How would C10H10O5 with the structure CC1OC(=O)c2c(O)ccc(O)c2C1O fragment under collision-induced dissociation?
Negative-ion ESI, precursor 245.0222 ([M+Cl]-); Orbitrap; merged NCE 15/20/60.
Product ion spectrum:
209.045  100 (C10H9O5-)
165.055  9 (C9H9O3-)
165.019  35 (C8H5O4-)
123.045  13 (C7H7O2-)
122.037  14 (C7H6O2-)
108.021  9 (C6H4O2-)
93.034  29 (C6H5O-)
65.039  5 (C5H5-)
